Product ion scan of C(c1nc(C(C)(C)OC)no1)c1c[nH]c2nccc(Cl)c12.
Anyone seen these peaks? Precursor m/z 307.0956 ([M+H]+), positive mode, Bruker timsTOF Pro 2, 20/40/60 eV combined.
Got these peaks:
High (above 30% of base peak): 165.022 [C8H6ClN2+] | Mid (5-30%): 102.034 [C7H4N+],235.039 [C10H8ClN4O+],307.096 [C14H16ClN4O2+] | Low (below 5%): 130.053 [C8H6N2+],138.011
